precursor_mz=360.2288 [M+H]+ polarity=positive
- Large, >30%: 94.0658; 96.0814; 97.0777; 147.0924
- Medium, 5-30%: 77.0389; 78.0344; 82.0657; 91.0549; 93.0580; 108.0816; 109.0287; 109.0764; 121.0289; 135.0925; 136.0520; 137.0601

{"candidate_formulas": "C20H29N3O3 (+1.8 ppm), C18H34NO4P (-2.8 ppm), C10H30FN9O2S (-3.3 ppm), C16H33F3NO2P (+4.0 ppm), C17H30F5NO (-9.0 ppm); 28 CHNOPSFCl formulas within 10 ppm", "formula": "C20H29N3O3", "fragments": "147.0924 C9H11N2+; 137.0601 C8H9O2+; 97.0777 C5H9N2+; 96.0814 C6H10N+; 94.0658 C6H8N+", "smiles": "O(CC)c1ccccc1OCCN1CC(OC)CC1c1nc(C)c(C)[nH]1", "instrument": "Bruker timsTOF Pro 2", "collision_energy": "60 eV", "ccs": "181.6"}
